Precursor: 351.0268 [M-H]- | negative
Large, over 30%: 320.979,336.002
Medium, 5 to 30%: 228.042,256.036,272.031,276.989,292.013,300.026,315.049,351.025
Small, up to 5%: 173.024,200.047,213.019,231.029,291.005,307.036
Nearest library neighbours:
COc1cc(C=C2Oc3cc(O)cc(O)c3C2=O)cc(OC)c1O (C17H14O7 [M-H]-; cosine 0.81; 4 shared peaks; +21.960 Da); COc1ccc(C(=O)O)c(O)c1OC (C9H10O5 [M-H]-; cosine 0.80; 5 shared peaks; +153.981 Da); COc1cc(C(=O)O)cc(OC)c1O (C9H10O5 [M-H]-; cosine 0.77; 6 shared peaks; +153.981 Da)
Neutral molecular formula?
C16H13ClO7
Precursor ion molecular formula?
C16H12ClO7-
Pathway, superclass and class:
Shikimates and Phenylpropanoids / Coumarins
What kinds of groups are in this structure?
ketone, phenol, alcohol, methoxy, benzene ring
Annotated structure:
COC1=C(Cl)C(C)(O)c2c(oc(=O)c3c(O)cc(OC)cc23)C1=O
Compound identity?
(1R)-2-chloro-1,7-dihydroxy-3,9-dimethoxy-1-methylbenzo[c]chromene-4,6-dione
Taxa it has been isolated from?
Rhizopycnis vagum
MS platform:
Orbitrap ID-X
Energy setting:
NCE 30
